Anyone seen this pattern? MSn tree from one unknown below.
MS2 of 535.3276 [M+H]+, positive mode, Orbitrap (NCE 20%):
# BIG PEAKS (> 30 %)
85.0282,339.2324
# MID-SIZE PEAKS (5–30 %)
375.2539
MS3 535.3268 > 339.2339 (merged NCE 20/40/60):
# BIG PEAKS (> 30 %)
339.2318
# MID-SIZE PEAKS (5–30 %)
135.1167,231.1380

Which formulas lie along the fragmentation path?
C30H47O8+ -(C7H16O6)-> C23H31O2+
Predicted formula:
C30H46O8
What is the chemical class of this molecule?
Steroids and steroid derivatives / Steroid lactones
Classify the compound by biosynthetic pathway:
Terpenoids > Steroids > Cardenolides
Resolved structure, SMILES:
OC1C(C)OC(OC2CCC3(C)C(CCC4C3CCC3(C)C(C5=CC(=O)OC5)CCC43O)C2)C(O)C1OC
Structure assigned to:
Neriifolin
Which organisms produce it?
Nerium oleander, Thevetia peruviana, Cerbera manghas, Thevetia neriifolia and 4 more
